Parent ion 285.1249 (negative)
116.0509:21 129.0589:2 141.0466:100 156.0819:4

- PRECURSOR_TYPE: [M-H]-
- Which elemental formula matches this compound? C16H18N2O3
- Assigned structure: COC(=O)C1(NC(=O)c2cccc3cc[nH]c23)CCCC1
- MS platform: Bruker timsTOF Pro 2
- CE: 60 eV
- Collision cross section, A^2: 168.6
